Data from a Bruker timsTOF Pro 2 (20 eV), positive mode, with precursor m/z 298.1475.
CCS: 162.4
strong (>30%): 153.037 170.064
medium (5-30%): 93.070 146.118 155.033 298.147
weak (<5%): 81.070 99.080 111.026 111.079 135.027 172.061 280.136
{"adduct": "[M+H]+", "formula": "C15H23NO3S", "smiles": "O=C(CCCc1cccs1)NC1(CCO)CCOCC1"}
